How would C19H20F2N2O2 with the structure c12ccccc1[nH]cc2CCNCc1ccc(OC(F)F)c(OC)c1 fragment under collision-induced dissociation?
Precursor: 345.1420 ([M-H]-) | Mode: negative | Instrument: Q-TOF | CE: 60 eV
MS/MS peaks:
116.0499 3 C8H6N-
117.0345 2 C8H5O-
118.0299 3
121.0287 15 C7H5O2-
122.0371 100 C7H6O2-
124.0322 3
124.0352 9
130.0661 3 C9H8N-
136.0406 11
142.0658 6 C10H8N-
152.0279 3 C8H5FO2-
172.0333 4
Collision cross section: 175.5
